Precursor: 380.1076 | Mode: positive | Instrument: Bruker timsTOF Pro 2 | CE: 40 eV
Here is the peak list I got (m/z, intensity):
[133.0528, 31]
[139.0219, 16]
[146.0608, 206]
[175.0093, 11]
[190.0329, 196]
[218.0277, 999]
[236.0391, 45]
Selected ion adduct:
[M+H]+
Deduce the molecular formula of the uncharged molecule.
C20H17N3O3S
Give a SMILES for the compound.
COc1ccc(-c2nc(C(=O)N3c4ccccc4CC3C(N)=O)cs2)cc1
Can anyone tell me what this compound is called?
(2S)-1-[2-(4-methoxyphenyl)-1,3-thiazole-4-carbonyl]-2,3-dihydro-1H-indole-2-carboxamide
